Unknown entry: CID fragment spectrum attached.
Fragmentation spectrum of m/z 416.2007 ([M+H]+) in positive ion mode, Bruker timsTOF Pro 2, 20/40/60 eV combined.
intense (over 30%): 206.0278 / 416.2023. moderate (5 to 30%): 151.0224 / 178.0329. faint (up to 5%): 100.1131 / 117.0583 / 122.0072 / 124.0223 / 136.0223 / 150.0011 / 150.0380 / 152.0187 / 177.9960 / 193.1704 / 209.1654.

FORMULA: C22H29N3O3S
SMILES: O=C1CCSc2ccc(C(=O)N3CCC(C(=O)N4CCCCCC4)CC3)cc2N1
NAME: 7-[4-(azepane-1-carbonyl)piperidine-1-carbonyl]-2,3,4,5-tetrahydro-1,5-benzothiazepin-4-one
